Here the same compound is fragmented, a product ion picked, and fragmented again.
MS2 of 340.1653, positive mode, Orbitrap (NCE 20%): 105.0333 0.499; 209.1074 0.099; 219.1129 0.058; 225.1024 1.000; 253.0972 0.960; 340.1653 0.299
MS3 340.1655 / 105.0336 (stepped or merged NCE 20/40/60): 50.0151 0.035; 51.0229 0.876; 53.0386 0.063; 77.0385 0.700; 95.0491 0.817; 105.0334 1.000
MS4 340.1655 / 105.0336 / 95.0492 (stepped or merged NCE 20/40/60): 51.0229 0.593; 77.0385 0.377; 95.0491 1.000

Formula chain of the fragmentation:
C19H22N3O3+, minus C12H17N3O2 gives C7H5O+
ADDUCT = [M+H]+
FORMULA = C19H21N3O3
SMILES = O=C(NC(Cc1cccnc1)C(=O)NC1CCOC1)c1ccccc1
